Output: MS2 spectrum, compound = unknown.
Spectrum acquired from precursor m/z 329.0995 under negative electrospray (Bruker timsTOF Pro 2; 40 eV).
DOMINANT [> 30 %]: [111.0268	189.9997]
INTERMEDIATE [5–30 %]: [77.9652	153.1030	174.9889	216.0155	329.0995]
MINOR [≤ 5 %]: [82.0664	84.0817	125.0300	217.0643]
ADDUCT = [M-H]-
FORMULA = C14H22N2O3S2
GROUPS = amide, sulfonamide, thiophene
SMILES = CCc1ccc(S(=O)(=O)NC(C)C(=O)NC2CCCC2)s1
